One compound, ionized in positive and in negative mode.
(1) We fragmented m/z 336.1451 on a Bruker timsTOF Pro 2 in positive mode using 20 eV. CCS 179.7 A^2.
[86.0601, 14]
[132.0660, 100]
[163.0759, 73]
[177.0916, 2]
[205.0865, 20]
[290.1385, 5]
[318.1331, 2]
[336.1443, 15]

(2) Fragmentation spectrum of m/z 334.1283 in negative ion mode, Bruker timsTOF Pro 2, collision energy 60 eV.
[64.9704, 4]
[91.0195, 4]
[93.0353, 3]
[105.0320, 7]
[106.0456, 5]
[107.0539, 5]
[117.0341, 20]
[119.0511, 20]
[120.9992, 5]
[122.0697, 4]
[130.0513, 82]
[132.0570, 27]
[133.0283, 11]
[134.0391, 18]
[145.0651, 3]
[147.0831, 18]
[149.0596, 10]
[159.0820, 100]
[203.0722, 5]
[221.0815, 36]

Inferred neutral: 335.1378 from 336.1451 as [M+H]+, 335.1356 from 334.1283 as [M-H]-
{"formula": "C17H21NO6", "fragments": "from the [M-H]- precursor, 221.0815 C12H13O4-, 159.0820 C11H11O-, 132.0570 C9H8O-, 130.0513 C5H8NO3-, 117.0341 C8H5O-", "smiles": "C1CN(C(=O)CCc2ccc3c(c2)OCCCO3)C(C(=O)O)CO1", "name": "4-[3-(3,4-dihydro-2H-1,5-benzodioxepin-7-yl)propanoyl]morpholine-3-carboxylic acid"}
